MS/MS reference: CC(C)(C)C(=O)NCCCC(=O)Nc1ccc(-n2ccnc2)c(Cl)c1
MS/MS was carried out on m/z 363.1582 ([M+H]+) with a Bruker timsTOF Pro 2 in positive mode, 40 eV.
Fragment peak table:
86.060(446)
194.049(999)
195.044(214)
262.075(405)
279.101(309)
CCS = 198.9
